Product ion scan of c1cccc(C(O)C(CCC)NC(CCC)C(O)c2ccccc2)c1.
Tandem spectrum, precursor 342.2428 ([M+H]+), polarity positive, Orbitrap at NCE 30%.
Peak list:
mass	height (%)
91.054	9
107.049	3
117.070	3
145.101	14
162.128	100
163.112	4
306.221	37
324.231	10
342.242	8
